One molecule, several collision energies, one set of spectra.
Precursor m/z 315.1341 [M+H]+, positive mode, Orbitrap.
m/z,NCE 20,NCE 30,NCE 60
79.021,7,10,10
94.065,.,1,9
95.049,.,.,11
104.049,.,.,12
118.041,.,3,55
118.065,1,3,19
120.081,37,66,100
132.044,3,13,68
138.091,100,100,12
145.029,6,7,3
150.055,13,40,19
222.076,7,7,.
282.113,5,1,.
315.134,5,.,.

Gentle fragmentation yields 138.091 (C8H12NO+) as the main ion, while stronger fragmentation makes 120.081 (C8H10N+) the main ion.
formula: C17H18N2O4
class: Benzene and substituted derivatives / Phenylacetamides
smiles: O=C(NO)c1ccc(CC(=O)N(CCO)c2ccccc2)cc1
name: HPOB
